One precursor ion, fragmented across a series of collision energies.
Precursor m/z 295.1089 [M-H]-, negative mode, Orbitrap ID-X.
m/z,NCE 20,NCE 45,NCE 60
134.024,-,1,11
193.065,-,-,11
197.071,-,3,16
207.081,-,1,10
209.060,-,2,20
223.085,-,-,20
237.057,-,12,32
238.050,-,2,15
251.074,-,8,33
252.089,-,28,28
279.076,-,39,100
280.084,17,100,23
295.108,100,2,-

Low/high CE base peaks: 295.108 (C17H15N2O3-) / 279.076 (C16H11N2O3-).
- Major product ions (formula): 280.084 C16H12N2O3-, 279.076 C16H11N2O3-, 252.089 C15H12N2O2-
- What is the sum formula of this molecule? C17H16N2O3
- Structure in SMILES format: COc1ccc(-c2c(-c3ccc(O)cc3O)n[nH]c2C)cc1
